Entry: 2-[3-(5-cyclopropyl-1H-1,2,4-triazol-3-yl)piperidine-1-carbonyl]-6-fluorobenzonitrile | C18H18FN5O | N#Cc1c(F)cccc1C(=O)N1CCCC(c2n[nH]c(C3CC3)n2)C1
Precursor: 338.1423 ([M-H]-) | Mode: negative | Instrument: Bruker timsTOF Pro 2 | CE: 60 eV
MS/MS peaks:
{{120.025, 1.00}, {134.073, 0.52}, {122.064, 0.36}, {121.064, 0.35}, {100.019, 0.17}, {160.088, 0.15}, {147.080, 0.12}, {161.083, 0.10}, {146.060, 0.08}, {189.113, 0.08}, {148.087, 0.07}, {162.101, 0.05}}
CCS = 177.2
